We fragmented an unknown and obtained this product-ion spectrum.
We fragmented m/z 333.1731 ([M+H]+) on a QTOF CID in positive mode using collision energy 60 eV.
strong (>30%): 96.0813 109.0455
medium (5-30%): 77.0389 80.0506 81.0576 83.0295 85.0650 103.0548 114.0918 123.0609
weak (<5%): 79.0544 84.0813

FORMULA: C17H21FN4O2
NAME: 3-(4-fluorophenyl)-1-{3-hydroxy-3-[(1H-1,2,3-triazol-1-yl)methyl]piperidin-1-yl}propan-1-one
SMILES: C(Cc1ccc(F)cc1)C(=O)N1CCCC(O)(Cn2ccnn2)C1
